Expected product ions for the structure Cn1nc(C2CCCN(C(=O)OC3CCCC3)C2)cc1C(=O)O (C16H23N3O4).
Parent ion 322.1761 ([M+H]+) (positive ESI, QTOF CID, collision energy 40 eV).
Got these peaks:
mz,intensity
70.065,235
139.051,536
141.066,449
181.098,147
193.098,291
208.108,121
210.124,999
236.103,253
